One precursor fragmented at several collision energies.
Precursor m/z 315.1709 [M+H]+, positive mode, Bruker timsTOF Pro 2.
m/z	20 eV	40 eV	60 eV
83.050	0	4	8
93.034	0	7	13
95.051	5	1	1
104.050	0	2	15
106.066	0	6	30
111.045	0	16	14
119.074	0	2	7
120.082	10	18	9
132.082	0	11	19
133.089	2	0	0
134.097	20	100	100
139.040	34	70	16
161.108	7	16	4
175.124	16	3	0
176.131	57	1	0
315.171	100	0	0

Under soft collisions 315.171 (C18H23N2O3+) leads; under hard collisions 134.097 (C9H12N+) leads.
{"fragments": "176.131 C11H16N2+, 175.124 C11H15N2+, 161.108 C10H13N2+, 139.040 C7H7O3+, 134.097 C9H12N+, 132.082 C9H10N+, 120.082 C8H10N+, 111.045 C6H7O2+", "formula": "C18H22N2O3", "name": "3-methyl-5-[(3-methyl-4-phenylpiperazin-1-yl)methyl]furan-2-carboxylic acid", "smiles": "Cc1cc(CN2CCN(c3ccccc3)C(C)C2)oc1C(=O)O"}
